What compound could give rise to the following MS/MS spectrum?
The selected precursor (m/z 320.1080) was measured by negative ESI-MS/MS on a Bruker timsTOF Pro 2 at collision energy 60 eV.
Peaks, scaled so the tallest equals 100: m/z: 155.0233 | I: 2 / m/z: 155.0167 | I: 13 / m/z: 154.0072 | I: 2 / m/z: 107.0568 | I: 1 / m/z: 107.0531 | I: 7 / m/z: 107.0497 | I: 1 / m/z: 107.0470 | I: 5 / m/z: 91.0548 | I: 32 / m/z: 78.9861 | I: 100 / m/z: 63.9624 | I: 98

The [M-H]- assignment implies a neutral mass of 320.1080 + 1.0073 = 321.1153 Da.
Within 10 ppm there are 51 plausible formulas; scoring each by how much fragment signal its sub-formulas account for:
C15H19N3O3S +1.8 ppm, 100%
C12H20FN3O4S -1.8 ppm, 99%
C13H24NO4PS -3.4 ppm, 98%
C14H24ClNO3S -3.9 ppm, 97%
C9H20N7O2PS +5.0 ppm, 100%
Candidate C15H19N3O3S preferred (+1.8 ppm, RDBE 8); candidates such as C9H20N7O2PS achieve the same coverage only with more heteroatom kinds.
Sub-formulas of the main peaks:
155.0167 C7H7O2S-, loss of C8H11N3O
91.0548 C7H7-, loss of C8H11N3O3S
78.9861 CH3O2S-, loss of C14H15N3O
63.9624 O2S-, loss of C15H18N3O
For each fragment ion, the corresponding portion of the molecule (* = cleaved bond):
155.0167 *S(=O)(=O)c1ccc(C)cc1
91.0548 *c1ccc(C)cc1
78.9861 *CS(*)(=O)=O
Structure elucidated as c1(S(=O)(=O)CC(C)NC(=O)c2ccnn2C)ccc(C)cc1; its formula is C15H19N3O3S.
Some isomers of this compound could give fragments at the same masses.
